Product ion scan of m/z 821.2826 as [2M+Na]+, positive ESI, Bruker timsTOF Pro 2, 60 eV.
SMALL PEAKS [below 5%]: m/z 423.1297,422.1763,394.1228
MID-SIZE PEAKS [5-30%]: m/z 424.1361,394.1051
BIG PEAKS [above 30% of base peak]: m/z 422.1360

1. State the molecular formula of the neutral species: C20H22ClN5O2
